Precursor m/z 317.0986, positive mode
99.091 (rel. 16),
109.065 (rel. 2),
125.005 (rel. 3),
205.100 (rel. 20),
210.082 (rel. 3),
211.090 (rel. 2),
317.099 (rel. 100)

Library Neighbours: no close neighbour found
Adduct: [M+H]+
Neutral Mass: 316.0915
Formula: C13H20N2O3S2
Fragments: 210.082 C10H14N2OS+; 205.100 C8H17N2O2S+; 99.091 C5H11N2+
Smiles: CCCS(=O)(=O)N1CCN(CC(=O)c2cccs2)CC1
Instrument: Orbitrap ID-X
Collision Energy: 20% (normalized)
